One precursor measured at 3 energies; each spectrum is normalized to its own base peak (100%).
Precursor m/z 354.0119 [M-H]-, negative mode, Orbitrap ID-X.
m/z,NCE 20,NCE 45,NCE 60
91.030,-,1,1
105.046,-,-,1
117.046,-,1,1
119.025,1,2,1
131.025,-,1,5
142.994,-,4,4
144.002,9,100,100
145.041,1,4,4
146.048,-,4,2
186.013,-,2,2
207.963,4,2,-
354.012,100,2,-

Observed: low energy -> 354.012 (C14H10ClFN3O3S-) base peak; high energy -> 144.002 (C6H4ClFN-) base peak.
Q: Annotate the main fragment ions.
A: 144.002 C6H4ClFN-
Q: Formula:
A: C14H11ClFN3O3S
Q: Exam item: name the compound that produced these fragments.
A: N-(3-CHLORO-4-FLUOROPHENYL)-2-METHYL-5-(1H-PYRAZOL-5-YL)FURAN-3-SULFONAMIDE
Q: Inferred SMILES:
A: c1cc(F)c(Cl)cc1NS(=O)(=O)c1cc(-c2ccn[nH]2)oc1C
